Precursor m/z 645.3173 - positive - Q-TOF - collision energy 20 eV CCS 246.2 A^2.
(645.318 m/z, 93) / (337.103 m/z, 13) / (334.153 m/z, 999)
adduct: [2M+Na]+
formula: C18H21N3O2
